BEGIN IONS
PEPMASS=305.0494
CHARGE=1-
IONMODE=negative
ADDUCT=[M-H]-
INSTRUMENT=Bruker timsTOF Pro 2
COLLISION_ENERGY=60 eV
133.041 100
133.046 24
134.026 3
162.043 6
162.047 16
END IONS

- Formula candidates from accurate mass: C9H13F3O8 (+1.4 ppm), C10H17F3O3S2 (-1.5 ppm), C15H12ClFN2O2 (-1.5 ppm), C11H7F5N4O (+8.7 ppm); 74 CHNOPSFCl formulas within 10 ppm
- Candidate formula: C15H12ClFN2O2
- Label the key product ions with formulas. 162.043 C8H6N2O2-, 133.041 C7H5N2O-
- In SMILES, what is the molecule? O=C1COc2cc(NCc3ccc(F)c(Cl)c3)ccc2N1
- Which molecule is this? 7-{[(3-chloro-4-fluorophenyl)methyl]amino}-3,4-dihydro-2H-1,4-benzoxazin-3-one
